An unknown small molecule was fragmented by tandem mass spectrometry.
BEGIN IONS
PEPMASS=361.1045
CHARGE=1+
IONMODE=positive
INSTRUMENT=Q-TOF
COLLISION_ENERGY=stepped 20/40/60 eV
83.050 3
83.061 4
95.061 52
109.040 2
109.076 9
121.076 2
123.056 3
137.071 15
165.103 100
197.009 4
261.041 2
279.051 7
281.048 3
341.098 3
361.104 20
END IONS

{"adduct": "[M+H]+", "formula": "C15H16ClF3N4O", "smiles": "Cn1cc(C2OCCCC2Nc2ncc(C(F)(F)F)cc2Cl)cn1"}
